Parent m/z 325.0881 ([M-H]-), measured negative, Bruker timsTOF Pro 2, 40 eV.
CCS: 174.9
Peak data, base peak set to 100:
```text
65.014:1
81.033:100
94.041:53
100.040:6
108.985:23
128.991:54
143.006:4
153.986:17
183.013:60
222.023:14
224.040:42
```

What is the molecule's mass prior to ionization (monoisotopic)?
326.0946
Parent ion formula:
C14H15ClFN4O2-
Assign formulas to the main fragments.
224.040 C10H8ClFN3-; 222.023 C10H6ClFN3-; 128.991 C6H3ClF-; 108.985 C6H2Cl-; 94.041 C4H4N3-
Identify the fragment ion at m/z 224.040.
C10H8ClFN3-
Loss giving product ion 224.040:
C4H7NO2
Predicted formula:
C14H16ClFN4O2
What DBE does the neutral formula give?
8
Groups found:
alcohol, urea, benzene ring, pyrazole, aryl fluoride, aryl chloride
Assigned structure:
c1(F)cc(Cn2nccc2NC(=O)NC(C)CO)ccc1Cl
